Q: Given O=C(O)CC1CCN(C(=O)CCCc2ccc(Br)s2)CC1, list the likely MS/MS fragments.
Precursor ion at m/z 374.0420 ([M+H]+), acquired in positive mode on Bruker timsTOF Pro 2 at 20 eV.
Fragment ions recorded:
small (≤ 5 %): 142.088 [C7H12NO2+],170.082 [C8H12NO3+],230.949 [C8H8BrOS+] | medium (5–30 %): 126.091 [C7H12NO+],144.103 [C7H14NO2+],374.043 [C15H21BrNO3S+] | large (> 30 %): 294.117 [C15H20NO3S+]
